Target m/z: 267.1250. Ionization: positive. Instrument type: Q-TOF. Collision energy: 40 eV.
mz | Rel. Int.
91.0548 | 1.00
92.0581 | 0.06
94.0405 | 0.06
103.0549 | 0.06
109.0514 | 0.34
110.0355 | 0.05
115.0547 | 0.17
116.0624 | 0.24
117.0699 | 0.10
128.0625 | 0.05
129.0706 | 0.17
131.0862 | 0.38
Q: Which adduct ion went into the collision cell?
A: [M+H]+
Q: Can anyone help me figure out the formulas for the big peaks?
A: 131.0862 C10H11+; 129.0706 C10H9+; 117.0699 C9H9+; 116.0624 C9H8+; 115.0547 C9H7+; 109.0514 C4H5N4+; 103.0549 C8H7+; 91.0548 C7H7+
Q: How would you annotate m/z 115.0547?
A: C9H7+
Q: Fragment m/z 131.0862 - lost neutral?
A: C5H4N4O
Q: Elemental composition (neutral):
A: C15H14N4O
Q: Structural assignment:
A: c1ccc(C2CC2Cc2nc(-c3ncc[nH]3)no2)cc1
